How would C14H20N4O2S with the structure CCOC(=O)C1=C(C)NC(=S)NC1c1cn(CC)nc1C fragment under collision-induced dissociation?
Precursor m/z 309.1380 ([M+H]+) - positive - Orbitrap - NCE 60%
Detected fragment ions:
[(42.034,0.10) (83.060,0.83)(C4H7N2+) (107.060,0.08)(C6H7N2+) (111.091,0.70)(C6H11N2+) (111.985,0.11)(C4H2NOS+) (112.039,0.08)(C5H6NO2+) (125.016,0.16)(C5H5N2S+) (133.076,0.09) (135.055,0.12)(C7H7N2O+) (135.091,0.16) (138.102,0.14)(C7H12N3+) (139.086,0.14)(C7H11N2O+) (148.087,0.11) (153.011,0.36)(C6H5N2OS+) (161.107,0.18)(C10H13N2+) (163.086,0.58) (171.022,0.55)(C6H7N2O2S+) (176.118,1.00)(C10H14N3+) (205.097,0.14)(C11H13N2O2+)]
